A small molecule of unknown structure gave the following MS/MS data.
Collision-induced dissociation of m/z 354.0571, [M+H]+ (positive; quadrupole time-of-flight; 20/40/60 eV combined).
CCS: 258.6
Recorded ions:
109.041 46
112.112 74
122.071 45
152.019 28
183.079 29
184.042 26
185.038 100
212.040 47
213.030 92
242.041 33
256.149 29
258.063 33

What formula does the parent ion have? C16H17ClNO4S+. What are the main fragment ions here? 184.042 C8H10NO2S+. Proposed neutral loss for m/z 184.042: C8H7ClO2. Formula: C16H16ClNO4S. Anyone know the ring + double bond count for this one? 9. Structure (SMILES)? COC(=O)C(NC(=O)Cc1ccsc1)c1ccc(OC)c(Cl)c1.
